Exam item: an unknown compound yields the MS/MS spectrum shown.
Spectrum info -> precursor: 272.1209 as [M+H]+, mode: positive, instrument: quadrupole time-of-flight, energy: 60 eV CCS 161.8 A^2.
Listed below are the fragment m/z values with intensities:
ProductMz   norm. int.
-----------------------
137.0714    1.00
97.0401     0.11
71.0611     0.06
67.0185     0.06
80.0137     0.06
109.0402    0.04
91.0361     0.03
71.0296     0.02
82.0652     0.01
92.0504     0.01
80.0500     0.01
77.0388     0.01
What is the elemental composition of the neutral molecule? C12H15F2N3O2. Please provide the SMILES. O=C(NCc1cc2n(n1)CCCO2)C1CC1C(F)F. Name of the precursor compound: (1S,2S)-2-(difluoromethyl)-N-({5H,6H,7H-pyrazolo[3,2-b][1,3]oxazin-2-yl}methyl)cyclopropane-1-carboxamide.
